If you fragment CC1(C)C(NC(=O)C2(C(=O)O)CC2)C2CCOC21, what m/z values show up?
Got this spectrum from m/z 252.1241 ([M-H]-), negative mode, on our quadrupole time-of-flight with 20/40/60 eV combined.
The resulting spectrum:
252.124 100 C13H18NO4-
208.135 75 C12H18NO2-
178.124 45 C11H16NO-
84.046 23 C4H6NO-
138.093 11 C8H12NO-
136.077 10 C8H10NO-
71.051 7 C4H7O-
190.125 3 C12H16NO-
